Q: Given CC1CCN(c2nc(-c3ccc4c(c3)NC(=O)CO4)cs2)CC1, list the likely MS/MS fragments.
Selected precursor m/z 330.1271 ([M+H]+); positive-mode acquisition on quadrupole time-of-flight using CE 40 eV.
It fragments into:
149.006,73 164.017,52 178.033,59
206.027,82 232.055,55 248.049,64
260.049,341 260.122,43 273.107,54
274.065,49 302.132,376 328.111,64
330.128,999
